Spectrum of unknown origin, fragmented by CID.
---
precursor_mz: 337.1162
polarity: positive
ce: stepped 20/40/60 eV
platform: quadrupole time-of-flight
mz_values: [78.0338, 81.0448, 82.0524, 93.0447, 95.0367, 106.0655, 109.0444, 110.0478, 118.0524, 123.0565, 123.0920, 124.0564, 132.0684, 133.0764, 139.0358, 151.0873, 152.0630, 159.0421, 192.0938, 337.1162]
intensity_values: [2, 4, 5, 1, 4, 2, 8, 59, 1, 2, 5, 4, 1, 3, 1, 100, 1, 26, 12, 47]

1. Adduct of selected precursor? [M+H]+
2. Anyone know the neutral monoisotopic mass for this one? 336.1086
3. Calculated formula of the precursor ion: C17H16F3N2O2+
4. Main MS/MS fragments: 159.0421 C8H6F3+; 123.0920 C7H11N2+; 110.0478 C5H6N2O+; 109.0444 C7H6F+; 82.0524 C4H6N2+
5. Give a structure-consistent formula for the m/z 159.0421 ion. C8H6F3+
6. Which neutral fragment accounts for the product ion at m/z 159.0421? C9H10N2O2
7. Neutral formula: C17H15F3N2O2
8. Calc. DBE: 10
9. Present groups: amide, benzene ring, pyridine, trifluoromethyl
10. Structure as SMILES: CC1CN(C(=O)Cc2cccc(C(F)(F)F)c2)c2cccnc2O1
